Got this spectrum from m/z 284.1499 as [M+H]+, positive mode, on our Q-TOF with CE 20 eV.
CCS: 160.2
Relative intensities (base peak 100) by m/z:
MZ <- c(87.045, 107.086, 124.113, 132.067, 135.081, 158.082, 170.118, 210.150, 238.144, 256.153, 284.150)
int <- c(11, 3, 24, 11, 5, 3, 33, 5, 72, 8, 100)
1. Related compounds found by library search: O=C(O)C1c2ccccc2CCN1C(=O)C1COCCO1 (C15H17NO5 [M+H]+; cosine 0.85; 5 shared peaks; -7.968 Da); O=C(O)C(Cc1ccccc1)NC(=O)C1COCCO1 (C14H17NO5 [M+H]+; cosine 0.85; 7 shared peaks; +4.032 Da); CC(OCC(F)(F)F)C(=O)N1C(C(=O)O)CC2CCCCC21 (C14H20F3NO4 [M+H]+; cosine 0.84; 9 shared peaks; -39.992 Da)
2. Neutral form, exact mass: 283.1420
3. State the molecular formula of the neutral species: C14H21NO5
4. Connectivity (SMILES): O=C(O)C1CC2CCCCC2N1C(=O)C1COCCO1
